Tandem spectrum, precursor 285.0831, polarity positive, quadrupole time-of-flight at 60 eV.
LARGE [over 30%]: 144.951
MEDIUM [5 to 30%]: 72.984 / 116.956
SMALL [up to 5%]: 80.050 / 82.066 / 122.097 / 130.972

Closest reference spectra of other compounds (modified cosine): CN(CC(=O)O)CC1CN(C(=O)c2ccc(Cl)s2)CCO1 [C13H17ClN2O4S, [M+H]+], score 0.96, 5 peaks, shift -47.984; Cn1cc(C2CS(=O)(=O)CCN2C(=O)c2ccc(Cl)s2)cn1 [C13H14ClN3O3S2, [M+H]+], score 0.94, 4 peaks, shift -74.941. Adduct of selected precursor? [M+H]+. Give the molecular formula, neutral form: C13H17ClN2OS. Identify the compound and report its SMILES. O=C(NCC1CCN(C2CC2)C1)c1ccc(Cl)s1.
